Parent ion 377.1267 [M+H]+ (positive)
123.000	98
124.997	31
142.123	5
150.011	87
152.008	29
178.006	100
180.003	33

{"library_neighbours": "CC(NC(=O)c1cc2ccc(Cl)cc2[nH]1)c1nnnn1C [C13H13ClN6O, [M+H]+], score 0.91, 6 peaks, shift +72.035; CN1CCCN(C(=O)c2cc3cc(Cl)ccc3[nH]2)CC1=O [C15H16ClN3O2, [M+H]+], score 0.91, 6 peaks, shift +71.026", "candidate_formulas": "C19H21ClN2O4 (+1.2 ppm), C17H26ClO5P (-3.2 ppm), C15H17ClN8O2 (+8.3 ppm), C21H17FN4S (+9.6 ppm); 131 CHNOPSFCl formulas within 10 ppm", "formula": "C19H21ClN2O4", "fragments": "178.006 C9H5ClNO+, 150.011 C8H5ClN+, 142.123 C8H16NO+", "groups": "ester; amide; benzene ring; indole; morpholine; aryl chloride", "smiles": "c1c(C(=O)OCC(=O)N2CCOC3CCCCC32)[nH]c2ccc(Cl)cc12", "instrument": "Bruker timsTOF Pro 2", "collision_energy": "60 eV", "ccs": "194.8"}
